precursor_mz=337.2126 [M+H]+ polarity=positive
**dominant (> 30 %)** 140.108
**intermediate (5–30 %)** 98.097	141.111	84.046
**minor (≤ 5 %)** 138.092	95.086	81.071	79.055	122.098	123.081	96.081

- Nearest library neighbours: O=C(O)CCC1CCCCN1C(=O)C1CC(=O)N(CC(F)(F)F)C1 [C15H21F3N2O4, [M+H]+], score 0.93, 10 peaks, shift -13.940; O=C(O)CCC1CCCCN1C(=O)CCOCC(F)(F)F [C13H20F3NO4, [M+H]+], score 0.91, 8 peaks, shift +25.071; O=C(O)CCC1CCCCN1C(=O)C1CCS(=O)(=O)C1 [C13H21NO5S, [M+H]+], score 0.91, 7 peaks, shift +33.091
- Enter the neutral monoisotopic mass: 336.2049
- Formula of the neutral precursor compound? C18H28N2O4
- Can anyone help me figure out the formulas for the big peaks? 140.108 C8H14NO+; 98.097 C6H12N+; 84.046 C4H6NO+
- Structural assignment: O=C(O)CCC1CCCCN1C(=O)C1CC(=O)N(C2CCCC2)C1
- Instrument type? Bruker timsTOF Pro 2
- Energy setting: 60 eV
- CCS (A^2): 177.0
